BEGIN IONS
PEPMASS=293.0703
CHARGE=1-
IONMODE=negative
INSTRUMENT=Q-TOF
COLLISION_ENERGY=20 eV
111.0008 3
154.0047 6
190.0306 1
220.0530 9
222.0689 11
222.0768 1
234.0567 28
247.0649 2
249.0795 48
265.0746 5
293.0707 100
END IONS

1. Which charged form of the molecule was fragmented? [M-H]-
2. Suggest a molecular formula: C14H15ClN2O3
3. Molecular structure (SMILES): CC(C(=O)O)N(C)Cc1coc(-c2cccc(Cl)c2)n1
